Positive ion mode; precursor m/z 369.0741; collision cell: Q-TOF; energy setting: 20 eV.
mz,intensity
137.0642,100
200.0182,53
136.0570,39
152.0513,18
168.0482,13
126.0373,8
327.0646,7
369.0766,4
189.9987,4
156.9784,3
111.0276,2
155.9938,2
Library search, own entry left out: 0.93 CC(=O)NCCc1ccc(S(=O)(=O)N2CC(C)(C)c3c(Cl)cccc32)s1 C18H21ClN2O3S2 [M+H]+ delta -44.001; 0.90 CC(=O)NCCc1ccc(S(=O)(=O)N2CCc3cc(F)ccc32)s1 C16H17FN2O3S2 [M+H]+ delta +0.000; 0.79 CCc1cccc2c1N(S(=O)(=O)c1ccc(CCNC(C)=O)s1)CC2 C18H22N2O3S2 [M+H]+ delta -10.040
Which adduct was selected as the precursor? [M+H]+
Neutral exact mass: 368.0665
Which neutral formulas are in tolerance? C16H17FN2O3S2 (+1.0 ppm), C14H18ClFO8 (-1.6 ppm), C13H21ClF4OS2 (+2.7 ppm), C13H9N10O2P (+5.6 ppm); 172 CHNOPSFCl formulas within 10 ppm
Composition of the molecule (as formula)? C16H17FN2O3S2
Fragmentation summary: 200.0182 C8H7FNO2S+; 168.0482 C8H10NOS+; 136.0570 C8H7FN+
In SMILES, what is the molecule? CC(=O)NCCc1ccc(S(=O)(=O)N2CCc3c(F)cccc32)s1
